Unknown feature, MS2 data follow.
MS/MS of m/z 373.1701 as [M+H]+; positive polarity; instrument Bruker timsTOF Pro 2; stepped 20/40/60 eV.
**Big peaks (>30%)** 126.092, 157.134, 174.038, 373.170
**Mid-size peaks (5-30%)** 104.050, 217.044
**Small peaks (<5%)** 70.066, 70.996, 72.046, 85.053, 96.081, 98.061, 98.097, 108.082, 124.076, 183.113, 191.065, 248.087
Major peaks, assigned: 174.038 C10H8NS+, 157.134 C8H17N2O+, 126.092 C7H12NO+
Formula: C19H24N4O2S
Predicted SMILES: c1ccccc1-c1nc(CNC(=O)N(C)C2CCN3CCOC2C3)cs1
Substance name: 1-methyl-1-{4-oxa-1-azabicyclo[3.3.1]nonan-6-yl}-3-[(2-phenyl-1,3-thiazol-4-yl)methyl]urea
